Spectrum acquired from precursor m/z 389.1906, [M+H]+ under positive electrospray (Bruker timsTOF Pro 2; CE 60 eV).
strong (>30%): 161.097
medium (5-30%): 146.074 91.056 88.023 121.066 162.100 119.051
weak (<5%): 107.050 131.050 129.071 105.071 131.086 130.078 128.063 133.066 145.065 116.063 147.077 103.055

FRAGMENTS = 161.097 C11H13O+, 146.074 C10H10O+, 131.050 C9H7O+, 121.066 C8H9O+, 119.051 C8H7O+, 107.050 C7H7O+, 91.056 C7H7+, 88.023 C3H6NS+
DIAGNOSTIC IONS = 91.056 = benzyl/tropylium
FORMULA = C21H28N2O3S
SMILES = COc1ccc2c(c1)CCCC2CC(=O)N1CSCC1C(=O)NCC1CC1
